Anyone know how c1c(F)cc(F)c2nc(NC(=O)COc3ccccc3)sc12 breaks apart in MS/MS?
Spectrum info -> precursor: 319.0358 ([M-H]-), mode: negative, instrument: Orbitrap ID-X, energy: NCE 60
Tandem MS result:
+++ [>30%]: 93.034 [C6H5O-], 184.998 [C7H3F2N2S-], 183.990 [C7H2F2N2S-]
++ [5-30%]: 169.987 [C7H2F2NS-], 164.992 [C7H2FN2S-], 144.986 [C7HN2S-], 261.029
+ [<5%]: 57.975
